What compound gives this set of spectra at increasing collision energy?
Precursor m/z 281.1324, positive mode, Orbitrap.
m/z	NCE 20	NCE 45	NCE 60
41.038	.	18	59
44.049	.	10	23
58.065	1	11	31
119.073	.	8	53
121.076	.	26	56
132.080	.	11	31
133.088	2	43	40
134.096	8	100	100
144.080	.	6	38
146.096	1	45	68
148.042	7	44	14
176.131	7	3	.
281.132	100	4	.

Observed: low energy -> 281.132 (C14H21N2O2S+) base peak; high energy -> 134.096 (C9H12N+) base peak.
Q: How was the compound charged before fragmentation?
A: [M+H]+
Q: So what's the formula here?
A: C14H20N2O2S
Q: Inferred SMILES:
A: CN1CCN(S(=O)(=O)C2CC2)C(c2ccccc2)C1
